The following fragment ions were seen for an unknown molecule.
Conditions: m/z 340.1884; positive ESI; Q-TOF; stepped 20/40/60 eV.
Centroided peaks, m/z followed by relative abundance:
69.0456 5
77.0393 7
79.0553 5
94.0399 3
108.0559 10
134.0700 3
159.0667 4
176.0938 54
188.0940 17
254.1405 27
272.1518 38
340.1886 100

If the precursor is [M+H]+, then M = 340.1884 - 1.0073 = 339.1811 Da.
Considering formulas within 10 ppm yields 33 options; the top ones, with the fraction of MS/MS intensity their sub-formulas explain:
C17H21N7O +1.1 ppm, 100%
C14H22FN7O2 -2.3 ppm, 84%
C15H26N5O2P -3.8 ppm, 84%
C16H26ClN5O -4.3 ppm, 72%
C16H25N3O5 +5.0 ppm, 78%
Selected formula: C17H21N7O (error +1.1 ppm, RDBE 11).
Here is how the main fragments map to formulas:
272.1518 C14H18N5O+, loss of C3H4N2
254.1405 C14H16N5+, loss of C3H6N2O
188.0940 C9H10N5+, loss of C8H12N2O
176.0938 C8H10N5+, loss of C9H12N2O
108.0559 C5H6N3+, loss of C12H16N4O
77.0393 C6H5+, loss of C11H17N7O
69.0456 C3H5N2+, loss of C14H17N5O
Rough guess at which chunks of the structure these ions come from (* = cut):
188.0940 *C(*)Nc1nc(C)cc(-n2cccn2)n1
176.0938 *Nc1nc(C)cc(-n2cccn2)n1
108.0559 *Nc1nc(*)cc(C)n1
Thus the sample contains rac-(1R,2R)-4-[(1H-imidazol-1-yl)methyl]-2-{[4-methyl-6-(1H-pyrazol-1-yl)pyrimidin-2-yl]amino}cyclopentan-1-ol (C17H21N7O), drawn as Cc1cc(-n2cccn2)nc(NC2CC(Cn3ccnc3)CC2O)n1.
Isomers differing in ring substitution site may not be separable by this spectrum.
